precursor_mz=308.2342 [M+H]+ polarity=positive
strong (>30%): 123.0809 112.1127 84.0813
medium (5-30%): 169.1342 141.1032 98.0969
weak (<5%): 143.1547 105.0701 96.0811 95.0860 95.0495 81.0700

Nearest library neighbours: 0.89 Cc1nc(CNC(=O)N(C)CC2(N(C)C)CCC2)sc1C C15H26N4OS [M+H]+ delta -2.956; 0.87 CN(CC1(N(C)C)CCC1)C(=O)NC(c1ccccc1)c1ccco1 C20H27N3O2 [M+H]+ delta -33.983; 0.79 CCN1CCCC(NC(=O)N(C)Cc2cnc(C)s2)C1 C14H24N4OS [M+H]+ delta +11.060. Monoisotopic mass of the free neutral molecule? 307.2260. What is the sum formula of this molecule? C17H29N3O2. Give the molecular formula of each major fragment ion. 123.0809 C8H11O+, 112.1127 C7H14N+, 84.0813 C5H10N+. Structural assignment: Cc1cc(C(C)NC(=O)N(C)CC2(N(C)C)CCC2)c(C)o1. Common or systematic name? 3-{[1-(dimethylamino)cyclobutyl]methyl}-1-[1-(2,5-dimethylfuran-3-yl)ethyl]-3-methylurea. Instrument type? Bruker timsTOF Pro 2. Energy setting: 40 eV. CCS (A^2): 178.8.
